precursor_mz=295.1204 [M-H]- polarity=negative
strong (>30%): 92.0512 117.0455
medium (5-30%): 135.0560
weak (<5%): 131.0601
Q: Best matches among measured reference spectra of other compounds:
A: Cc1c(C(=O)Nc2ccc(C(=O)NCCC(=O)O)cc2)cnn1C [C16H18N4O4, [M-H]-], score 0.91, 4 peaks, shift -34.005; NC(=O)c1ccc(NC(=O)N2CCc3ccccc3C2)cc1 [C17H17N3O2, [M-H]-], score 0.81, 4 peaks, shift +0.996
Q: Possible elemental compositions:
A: C16H16N4O2 (+1.2 ppm), C15H21ClN2O2 (-5.0 ppm), C12H24O6S (-5.7 ppm), C10H21ClN4O4 (+8.6 ppm), C12H22ClFN2O3 (-8.9 ppm); 28 CHNOPSFCl formulas within 10 ppm
Q: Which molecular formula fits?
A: C16H16N4O2
Q: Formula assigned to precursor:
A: C16H15N4O2-
Q: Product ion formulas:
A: 135.0560 C7H7N2O-; 117.0455 C7H5N2-; 92.0512 C6H6N-
Q: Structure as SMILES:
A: NC(=O)c1ccc(NC(=O)C2CCc3ncncc3C2)cc1
Q: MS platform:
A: Bruker timsTOF Pro 2
Q: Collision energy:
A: 60 eV
Q: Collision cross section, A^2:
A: 174.2
